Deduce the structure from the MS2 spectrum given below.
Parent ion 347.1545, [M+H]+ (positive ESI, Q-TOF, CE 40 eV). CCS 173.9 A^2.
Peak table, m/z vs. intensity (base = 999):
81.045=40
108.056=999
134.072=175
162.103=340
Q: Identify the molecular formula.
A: C17H22N4O2S
Q: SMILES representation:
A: CCS(=O)(=O)c1ccccc1NC1CCN(c2cccnn2)CC1
